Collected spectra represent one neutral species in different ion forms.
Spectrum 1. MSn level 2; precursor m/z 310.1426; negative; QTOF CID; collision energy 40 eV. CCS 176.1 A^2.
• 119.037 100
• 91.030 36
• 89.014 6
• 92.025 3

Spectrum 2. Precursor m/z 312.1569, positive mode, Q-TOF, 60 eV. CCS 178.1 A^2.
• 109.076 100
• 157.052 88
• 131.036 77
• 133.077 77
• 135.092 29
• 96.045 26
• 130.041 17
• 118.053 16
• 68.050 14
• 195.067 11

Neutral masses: 311.1499 from 310.1426 as [M-H]-, 311.1496 from 312.1569 as [M+H]+.
What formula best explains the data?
C15H17N7O
What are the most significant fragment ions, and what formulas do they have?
from the [M-H]- precursor, 119.037 C5H3N4-; 91.030 C5H3N2-; 89.014 C5HN2-
Structure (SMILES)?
Cc1c(C2C(Nc3ccc(C#N)nn3)CC(=O)N2C)cnn1C
